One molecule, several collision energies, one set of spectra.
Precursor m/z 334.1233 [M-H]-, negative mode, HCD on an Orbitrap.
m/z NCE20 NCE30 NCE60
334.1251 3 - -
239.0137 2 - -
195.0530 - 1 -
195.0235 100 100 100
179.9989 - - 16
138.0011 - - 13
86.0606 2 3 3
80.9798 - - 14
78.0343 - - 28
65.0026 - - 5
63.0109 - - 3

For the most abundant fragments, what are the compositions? 195.0235 C8H7N2O2S-; 78.0343 C5H4N-. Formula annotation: C16H21N3O3S. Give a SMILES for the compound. Cn1c(=O)c2cc(C(=O)NC3CCCCCC3)sc2n(C)c1=O.
